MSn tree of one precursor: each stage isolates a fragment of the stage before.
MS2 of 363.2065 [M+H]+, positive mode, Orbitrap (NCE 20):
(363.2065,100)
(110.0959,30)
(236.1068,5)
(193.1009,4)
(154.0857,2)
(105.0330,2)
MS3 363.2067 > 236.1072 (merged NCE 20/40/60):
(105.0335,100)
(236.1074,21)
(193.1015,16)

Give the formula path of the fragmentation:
C23H27N2O2+ -(C7H13NO)-> C16H14NO+
formula	C23H26N2O2
smiles	O=C(OC1CN2CCC1CC2)N1CCc2ccccc2C1c1ccccc1
name	Solifenacin
